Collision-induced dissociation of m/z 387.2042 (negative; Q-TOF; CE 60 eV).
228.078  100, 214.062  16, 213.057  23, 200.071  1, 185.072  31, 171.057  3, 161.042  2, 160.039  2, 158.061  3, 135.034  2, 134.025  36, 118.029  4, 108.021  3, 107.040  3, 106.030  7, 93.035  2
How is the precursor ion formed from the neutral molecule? [M+HCOO]-
So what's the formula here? C19H26N4O2
What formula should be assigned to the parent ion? C20H27N4O4-
Deduced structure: Cc1c(C(=O)Nc2ccc(OCCN3CCC(C)C3)cc2)cnn1C
